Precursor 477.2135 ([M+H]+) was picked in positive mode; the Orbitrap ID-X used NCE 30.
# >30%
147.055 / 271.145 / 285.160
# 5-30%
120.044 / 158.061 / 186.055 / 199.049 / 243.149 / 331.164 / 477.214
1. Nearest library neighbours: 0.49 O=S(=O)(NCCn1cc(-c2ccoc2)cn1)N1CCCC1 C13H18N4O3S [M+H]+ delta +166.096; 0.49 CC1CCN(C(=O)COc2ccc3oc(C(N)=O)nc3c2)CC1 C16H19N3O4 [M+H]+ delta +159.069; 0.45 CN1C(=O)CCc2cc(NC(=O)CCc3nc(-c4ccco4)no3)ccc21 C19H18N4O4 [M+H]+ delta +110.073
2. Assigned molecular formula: C26H28N4O5
3. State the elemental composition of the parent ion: C26H29N4O5+
4. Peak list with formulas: 285.160 C17H21N2O2+, 271.145 C16H19N2O2+, 243.149 C15H19N2O+, 186.055 C11H8NO2+, 158.061 C10H8NO+, 147.055 C8H7N2O+, 120.044 C7H6NO+
5. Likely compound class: Organic acids and derivatives > Carboxylic acids and derivatives > Amino acids, peptides, and analogues
6. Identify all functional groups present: ester, lactam, alcohol, methoxy, secondary amine, benzene ring, pyrimidine
7. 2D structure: COC(=O)C(CC1(O)c2ccccc2N2C(=O)C(CC(C)C)NC21)n1cnc2ccccc2c1=O
